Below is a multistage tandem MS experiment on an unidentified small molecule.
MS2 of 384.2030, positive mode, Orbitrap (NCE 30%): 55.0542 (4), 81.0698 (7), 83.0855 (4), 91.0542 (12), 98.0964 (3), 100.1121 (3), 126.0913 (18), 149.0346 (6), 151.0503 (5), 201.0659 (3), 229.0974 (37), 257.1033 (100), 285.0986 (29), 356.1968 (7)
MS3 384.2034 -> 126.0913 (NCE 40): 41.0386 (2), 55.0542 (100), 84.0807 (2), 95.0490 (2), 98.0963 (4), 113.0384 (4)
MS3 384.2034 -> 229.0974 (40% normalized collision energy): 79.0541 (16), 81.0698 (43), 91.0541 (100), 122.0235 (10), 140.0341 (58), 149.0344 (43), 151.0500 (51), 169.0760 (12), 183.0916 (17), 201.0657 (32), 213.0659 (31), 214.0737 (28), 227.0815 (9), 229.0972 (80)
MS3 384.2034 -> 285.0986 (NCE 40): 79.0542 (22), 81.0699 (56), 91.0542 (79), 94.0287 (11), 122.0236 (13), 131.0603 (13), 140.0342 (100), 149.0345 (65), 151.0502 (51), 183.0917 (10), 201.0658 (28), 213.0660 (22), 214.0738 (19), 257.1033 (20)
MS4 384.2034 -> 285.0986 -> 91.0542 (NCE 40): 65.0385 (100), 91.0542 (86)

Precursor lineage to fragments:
C20H26N5O3+ -(C13H14N4O2)-> C7H12NO+
C20H26N5O3+ -(C6H13N)-> C14H13N4O3+
- How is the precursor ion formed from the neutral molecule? [M+H]+
- Provide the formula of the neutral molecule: C20H25N5O3
- Deduced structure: CC1CCCN(C(=O)C(Cc2cn(-c3cncc(C(=O)O)c3)nn2)C2CC2)C1
